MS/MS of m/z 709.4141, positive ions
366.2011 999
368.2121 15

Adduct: [2M+Na]+
Formula: C17H25N7O
Instrument: Bruker timsTOF Pro 2
Collision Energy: 60 eV
Ccs: 258.1
